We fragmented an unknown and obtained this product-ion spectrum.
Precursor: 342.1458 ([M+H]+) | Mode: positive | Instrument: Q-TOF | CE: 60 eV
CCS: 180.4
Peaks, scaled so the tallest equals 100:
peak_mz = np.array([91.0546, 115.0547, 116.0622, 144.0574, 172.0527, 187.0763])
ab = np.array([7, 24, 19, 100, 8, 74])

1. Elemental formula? C18H19N3O4
2. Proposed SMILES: CC(C)c1ccc2occ(C(=O)N3CCOCC3c3ncon3)c2c1
